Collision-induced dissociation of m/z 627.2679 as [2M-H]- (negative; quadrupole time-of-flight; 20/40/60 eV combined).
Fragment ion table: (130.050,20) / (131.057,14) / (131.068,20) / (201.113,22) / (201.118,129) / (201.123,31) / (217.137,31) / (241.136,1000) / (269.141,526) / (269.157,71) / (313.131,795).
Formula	C16H18N4O3
Precursor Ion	C32H35N8O6-
Fragments	313.131 C16H17N4O3-; 269.141 C15H17N4O-
Groups	carboxylic acid; amide; benzene ring
Smiles	CC(CC(=O)Nc1ccc(-n2cc(C(=O)O)nn2)cc1)C1CC1
